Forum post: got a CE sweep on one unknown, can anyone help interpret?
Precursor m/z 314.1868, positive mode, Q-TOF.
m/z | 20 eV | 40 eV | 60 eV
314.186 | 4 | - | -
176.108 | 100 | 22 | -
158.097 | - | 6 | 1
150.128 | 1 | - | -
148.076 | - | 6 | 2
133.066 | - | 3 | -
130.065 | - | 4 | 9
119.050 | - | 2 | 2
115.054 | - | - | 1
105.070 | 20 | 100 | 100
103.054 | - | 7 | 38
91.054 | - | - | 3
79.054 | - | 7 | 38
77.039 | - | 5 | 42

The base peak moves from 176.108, C11H14NO+, at the lowest energy to 105.070, C8H9+, at the highest.
Adduct: [M+H]+
Fragments: 176.108 C11H14NO+, 105.070 C8H9+, 103.054 C8H7+, 79.054 C6H7+, 77.039 C6H5+
Formula: C18H23N3O2
Smiles: CCN(CCc1ccccc1)C(=O)Nc1c(C)noc1C1CC1
